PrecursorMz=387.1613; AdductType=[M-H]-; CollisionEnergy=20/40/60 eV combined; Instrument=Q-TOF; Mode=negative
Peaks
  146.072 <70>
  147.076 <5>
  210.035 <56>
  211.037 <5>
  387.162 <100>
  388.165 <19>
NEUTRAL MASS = 388.1681
FORMULA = C18H24N6O2S
FRAGMENTS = 146.072 C8H8N3-
SMILES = Cc1nn(C)c2ncc(S(=O)(=O)Nc3cc(CC4CCCCC4)n[nH]3)cc12
